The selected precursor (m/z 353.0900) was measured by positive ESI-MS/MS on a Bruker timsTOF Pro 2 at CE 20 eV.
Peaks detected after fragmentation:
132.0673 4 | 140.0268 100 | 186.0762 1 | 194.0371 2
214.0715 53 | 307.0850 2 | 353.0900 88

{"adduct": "[M+H]+", "precursor_ion": "C16H18ClN2O5+", "fragments": "214.0715 C9H12NO5+; 140.0268 C7H7ClN+; 132.0673 C5H10NO3+", "formula": "C16H17ClN2O5", "groups": "carboxylic acid, amide, lactam, benzene ring, morpholine, aryl chloride", "smiles": "O=C(O)C1CN(C(=O)C2CC(=O)N(c3ccccc3Cl)C2)CCO1"}
